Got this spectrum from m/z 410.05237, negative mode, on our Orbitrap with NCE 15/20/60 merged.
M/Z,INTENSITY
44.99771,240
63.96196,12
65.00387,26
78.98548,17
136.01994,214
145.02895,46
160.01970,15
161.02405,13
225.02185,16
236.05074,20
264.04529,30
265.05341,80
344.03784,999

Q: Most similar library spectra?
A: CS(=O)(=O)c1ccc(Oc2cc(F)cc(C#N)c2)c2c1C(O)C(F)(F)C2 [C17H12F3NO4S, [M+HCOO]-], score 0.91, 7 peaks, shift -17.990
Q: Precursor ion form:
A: [M+HCOO]-
Q: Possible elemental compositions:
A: C10H19ClF2N3O3PS (+0.1 ppm), C17H13F2NO4S (+2.3 ppm), C11H15N3O9S (+3.5 ppm), C17H16FNO3S2 (-3.8 ppm), C10H16N5O6PS (-4.7 ppm); 66 CHNOPSFCl formulas within 5 ppm
Q: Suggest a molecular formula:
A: C17H13F2NO4S
Q: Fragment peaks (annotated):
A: 145.02895 C9H5O2-, 136.01994 C7H3FNO-
Q: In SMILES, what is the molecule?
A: CS(=O)(=O)c1ccc(Oc2cc(F)cc(C#N)c2)c2c1C(O)C(F)C2
Q: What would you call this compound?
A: HIF-2alpha-IN-2
